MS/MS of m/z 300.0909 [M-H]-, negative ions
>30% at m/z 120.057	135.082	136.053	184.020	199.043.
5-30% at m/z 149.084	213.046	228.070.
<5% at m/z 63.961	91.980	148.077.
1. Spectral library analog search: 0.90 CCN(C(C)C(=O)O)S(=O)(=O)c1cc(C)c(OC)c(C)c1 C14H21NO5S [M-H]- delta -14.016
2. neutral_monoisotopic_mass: 301.0984
3. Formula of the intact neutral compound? C13H19NO5S
4. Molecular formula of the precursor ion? C13H18NO5S-
5. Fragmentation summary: 199.043 C9H11O3S-, 184.020 C8H8O3S-, 135.082 C9H11O-
6. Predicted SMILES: COc1cc(C)c(S(=O)(=O)N(C)C(C)C(=O)O)cc1C
7. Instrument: Bruker timsTOF Pro 2
8. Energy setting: 40 eV
9. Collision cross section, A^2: 181.1
